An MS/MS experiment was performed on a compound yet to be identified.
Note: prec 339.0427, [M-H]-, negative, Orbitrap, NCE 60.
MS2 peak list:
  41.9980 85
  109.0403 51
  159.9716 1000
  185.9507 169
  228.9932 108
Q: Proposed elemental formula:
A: C14H14Cl2N4O2
Q: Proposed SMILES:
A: Cc1noc(C2CN(CC(=O)Nc3ccc(Cl)c(Cl)c3)C2)n1
